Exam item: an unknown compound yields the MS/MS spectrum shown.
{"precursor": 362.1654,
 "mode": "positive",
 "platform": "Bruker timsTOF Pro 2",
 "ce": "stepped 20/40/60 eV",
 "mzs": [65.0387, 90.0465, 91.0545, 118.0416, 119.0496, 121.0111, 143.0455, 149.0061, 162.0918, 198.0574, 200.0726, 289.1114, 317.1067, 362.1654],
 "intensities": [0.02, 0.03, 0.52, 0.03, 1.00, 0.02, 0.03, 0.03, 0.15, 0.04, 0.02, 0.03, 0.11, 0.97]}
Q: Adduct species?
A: [M+H]+
Q: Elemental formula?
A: C17H23N5O2S
Q: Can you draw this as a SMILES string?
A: C1COCCN1c1nnc(SCc2cccc(C(=O)N(C)C)c2)n1C
